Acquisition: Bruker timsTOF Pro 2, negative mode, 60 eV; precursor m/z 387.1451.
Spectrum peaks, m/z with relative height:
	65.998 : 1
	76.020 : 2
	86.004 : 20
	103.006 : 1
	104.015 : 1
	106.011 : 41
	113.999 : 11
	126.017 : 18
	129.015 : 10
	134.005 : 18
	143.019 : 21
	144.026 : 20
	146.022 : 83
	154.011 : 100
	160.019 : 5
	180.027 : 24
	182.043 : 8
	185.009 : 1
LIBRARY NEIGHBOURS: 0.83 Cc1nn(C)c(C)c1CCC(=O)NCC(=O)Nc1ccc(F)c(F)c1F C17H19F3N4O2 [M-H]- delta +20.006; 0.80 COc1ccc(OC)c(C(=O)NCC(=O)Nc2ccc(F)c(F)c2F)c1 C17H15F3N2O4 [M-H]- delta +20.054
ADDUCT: [M-H]-
NEUTRAL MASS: 388.1511
FORMULA: C20H19F3N4O
GROUPS: amide; benzene ring; pyrazole; aryl fluoride
SMILES: Cc1nn(-c2ccccc2)c(C)c1NC(C)C(=O)Nc1ccc(F)c(F)c1F
